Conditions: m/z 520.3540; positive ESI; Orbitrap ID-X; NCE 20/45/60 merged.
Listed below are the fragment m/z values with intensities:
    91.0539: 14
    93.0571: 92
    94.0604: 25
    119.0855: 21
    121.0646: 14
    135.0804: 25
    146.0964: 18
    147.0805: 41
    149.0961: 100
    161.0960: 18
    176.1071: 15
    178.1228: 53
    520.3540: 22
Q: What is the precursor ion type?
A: [M+H]+
Q: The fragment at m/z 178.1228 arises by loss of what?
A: C21H30N2O2
Q: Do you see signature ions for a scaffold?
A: 121.0646 = methoxybenzyl; 91.0539 = benzyl/tropylium
Q: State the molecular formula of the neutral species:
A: C32H45N3O3
Q: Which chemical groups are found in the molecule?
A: methoxy, secondary amine, benzene ring
Q: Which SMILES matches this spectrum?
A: c1cc(CCNC)cc(Cc2cc(CCNC)cc(Cc3cc(CCNC)ccc3OC)c2OC)c1OC
